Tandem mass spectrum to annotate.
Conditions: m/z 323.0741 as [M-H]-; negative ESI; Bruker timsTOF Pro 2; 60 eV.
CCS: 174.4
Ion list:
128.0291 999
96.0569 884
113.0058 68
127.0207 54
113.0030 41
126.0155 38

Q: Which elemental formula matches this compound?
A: C14H17ClN4OS
Q: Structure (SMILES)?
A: Cc1cc(C)c(NC(=O)CSc2nnc(C)n2C)c(Cl)c1
